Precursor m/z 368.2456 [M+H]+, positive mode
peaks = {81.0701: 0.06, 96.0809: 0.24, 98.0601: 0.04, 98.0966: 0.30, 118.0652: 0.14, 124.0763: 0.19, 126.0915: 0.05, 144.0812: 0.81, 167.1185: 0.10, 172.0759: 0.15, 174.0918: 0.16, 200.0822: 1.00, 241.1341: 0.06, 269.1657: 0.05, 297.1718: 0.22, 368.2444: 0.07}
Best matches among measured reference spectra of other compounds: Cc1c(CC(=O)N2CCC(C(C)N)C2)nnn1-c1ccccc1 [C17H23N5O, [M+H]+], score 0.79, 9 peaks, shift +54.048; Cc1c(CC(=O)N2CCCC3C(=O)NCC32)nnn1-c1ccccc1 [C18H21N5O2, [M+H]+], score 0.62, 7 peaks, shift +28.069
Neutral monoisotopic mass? 367.2372
Give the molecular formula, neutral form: C21H29N5O
Determine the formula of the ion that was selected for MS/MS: C21H30N5O+
Which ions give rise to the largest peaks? 200.0822 C11H10N3O+, 98.0966 C6H12N+, 96.0809 C6H10N+
Write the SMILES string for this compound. c1(C)c(CC(=O)N2CCCC(N3CCCC3)CC2)nnn1-c1ccccc1
Which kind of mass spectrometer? Bruker timsTOF Pro 2
CE: 40 eV
Collision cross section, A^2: 188.4
